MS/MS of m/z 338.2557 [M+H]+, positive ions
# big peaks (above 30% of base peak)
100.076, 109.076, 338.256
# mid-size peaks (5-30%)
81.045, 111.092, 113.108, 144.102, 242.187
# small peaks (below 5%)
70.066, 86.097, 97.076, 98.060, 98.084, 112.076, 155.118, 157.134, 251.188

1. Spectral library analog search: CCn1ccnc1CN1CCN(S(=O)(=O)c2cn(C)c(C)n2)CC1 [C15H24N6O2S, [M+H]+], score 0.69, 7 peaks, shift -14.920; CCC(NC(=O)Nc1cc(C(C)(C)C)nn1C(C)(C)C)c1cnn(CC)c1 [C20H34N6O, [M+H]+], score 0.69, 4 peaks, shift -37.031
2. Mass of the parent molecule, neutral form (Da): 337.2478
3. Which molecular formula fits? C17H31N5O2
4. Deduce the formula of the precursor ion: C17H32N5O2+
5. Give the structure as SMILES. CCn1ccnc1CN1CCN(CC(O)CN2CCOCC2)CC1
6. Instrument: Bruker timsTOF Pro 2
7. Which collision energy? stepped 20/40/60 eV
8. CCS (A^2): 183.6
